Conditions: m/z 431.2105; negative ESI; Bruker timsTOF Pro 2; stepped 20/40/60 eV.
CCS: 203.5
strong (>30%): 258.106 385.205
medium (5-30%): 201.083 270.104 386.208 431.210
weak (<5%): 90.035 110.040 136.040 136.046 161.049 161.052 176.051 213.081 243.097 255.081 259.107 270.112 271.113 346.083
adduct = [M+HCOO]-
candidate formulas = C21H27FN4O2 (+1.3 ppm), C17H33ClF2N2O3 (-6.4 ppm), C13H28F2N6O5 (+8.7 ppm), C20H35ClN2OS (-9.2 ppm); 67 CHNOPSFCl formulas within 10 ppm
formula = C21H27FN4O2
precursor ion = C22H28FN4O4-
fragments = 385.205 C21H26FN4O2-, 258.106 C14H13FN3O-, 201.083 C12H10FN2-
groups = amide, lactam, benzene ring, pyrazole, aryl fluoride
smiles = CC(C)CCC(=O)NCC1CC(=O)N(C)C1c1cnn(-c2ccc(F)cc2)c1
